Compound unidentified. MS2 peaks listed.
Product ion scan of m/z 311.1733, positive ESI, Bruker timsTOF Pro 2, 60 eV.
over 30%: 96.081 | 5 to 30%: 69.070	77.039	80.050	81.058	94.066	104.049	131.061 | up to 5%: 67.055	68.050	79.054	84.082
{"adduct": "[M+H]+", "formula": "C15H18N8", "groups": "tertiary amine, benzene ring, pyrrolidine", "smiles": "N1(Cc2nnnn2-c2ccccc2)CCCC1Cn1cncn1"}
